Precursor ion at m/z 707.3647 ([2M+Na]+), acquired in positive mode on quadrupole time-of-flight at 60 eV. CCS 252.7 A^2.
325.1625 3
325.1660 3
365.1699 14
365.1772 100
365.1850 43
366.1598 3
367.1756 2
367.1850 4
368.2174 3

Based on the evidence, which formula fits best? C16H24F2N4O2. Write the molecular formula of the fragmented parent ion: C32H48F4N8NaO4+.
